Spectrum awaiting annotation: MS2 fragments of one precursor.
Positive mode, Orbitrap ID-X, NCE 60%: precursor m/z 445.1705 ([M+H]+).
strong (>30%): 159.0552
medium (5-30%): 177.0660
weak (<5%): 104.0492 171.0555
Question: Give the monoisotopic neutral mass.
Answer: 444.1634
Question: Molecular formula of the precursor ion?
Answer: C20H20F3N8O+
Question: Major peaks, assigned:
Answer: 159.0552 C9H7N2O+
Question: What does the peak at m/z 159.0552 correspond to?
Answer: C9H7N2O+
Question: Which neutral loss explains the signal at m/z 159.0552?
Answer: C11H13F3N6
Question: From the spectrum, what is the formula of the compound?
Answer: C20H19F3N8O
Question: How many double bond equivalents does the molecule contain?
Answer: 14
Question: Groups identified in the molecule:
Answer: amide; benzene ring; pyrazole; trifluoromethyl
Question: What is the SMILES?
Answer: Cn1nc(C(=O)N2CCCN(c3ccc4nnc(C(F)(F)F)n4n3)CC2)c2ccccc21
